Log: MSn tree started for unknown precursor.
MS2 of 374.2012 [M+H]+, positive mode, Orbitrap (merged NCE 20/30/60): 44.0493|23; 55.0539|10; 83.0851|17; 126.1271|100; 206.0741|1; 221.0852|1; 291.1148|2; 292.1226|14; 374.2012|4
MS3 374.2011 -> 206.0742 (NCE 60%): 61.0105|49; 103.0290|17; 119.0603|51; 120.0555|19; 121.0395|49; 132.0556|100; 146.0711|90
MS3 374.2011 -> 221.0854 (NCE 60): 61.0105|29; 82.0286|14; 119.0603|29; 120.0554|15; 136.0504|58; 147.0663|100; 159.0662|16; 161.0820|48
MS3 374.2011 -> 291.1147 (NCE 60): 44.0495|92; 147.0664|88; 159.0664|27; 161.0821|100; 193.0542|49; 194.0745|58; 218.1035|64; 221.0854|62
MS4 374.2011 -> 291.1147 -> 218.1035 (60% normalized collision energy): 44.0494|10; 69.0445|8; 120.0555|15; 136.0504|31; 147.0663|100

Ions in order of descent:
C19H28N5OS+ -(C9H15NO)-> C10H13N4S+
C19H28N5OS+ -(C6H11)-> C13H17N5OS+ -(C3H5S)-> C10H12N5O+
Question: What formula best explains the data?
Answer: C19H27N5OS
Question: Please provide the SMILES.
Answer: CN(Cc1nc(-c2ccc(N3CCSCC3)nc2)no1)C1CCCCC1
